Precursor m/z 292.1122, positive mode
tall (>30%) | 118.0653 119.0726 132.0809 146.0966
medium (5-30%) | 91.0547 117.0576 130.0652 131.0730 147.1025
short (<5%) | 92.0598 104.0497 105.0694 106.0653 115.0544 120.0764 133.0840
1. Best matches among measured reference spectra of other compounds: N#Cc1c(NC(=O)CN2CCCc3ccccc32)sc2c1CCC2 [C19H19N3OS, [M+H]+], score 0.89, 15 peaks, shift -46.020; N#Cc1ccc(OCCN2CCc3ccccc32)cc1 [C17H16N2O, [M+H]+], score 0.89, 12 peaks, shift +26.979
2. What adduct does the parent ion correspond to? [M+H]+
3. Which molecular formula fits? C14H17N3O2S
4. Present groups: aniline nitrogen, sulfonamide, benzene ring, imidazole
5. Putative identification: 1-[(1-methyl-1H-imidazol-4-yl)sulfonyl]-2,3,4,5-tetrahydro-1H-1-benzazepine
6. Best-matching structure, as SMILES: Cn1cnc(S(=O)(=O)N2CCCCc3ccccc32)c1
7. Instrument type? Bruker timsTOF Pro 2
8. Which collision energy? 60 eV
9. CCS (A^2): 165.3
